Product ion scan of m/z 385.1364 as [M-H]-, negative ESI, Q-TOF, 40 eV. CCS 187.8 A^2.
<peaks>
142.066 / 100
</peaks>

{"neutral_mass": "386.1442", "formula": "C21H20F2N2O3", "smiles": "COc1cc(CCNC(=O)Nc2cccc3ccccc23)ccc1OC(F)F"}
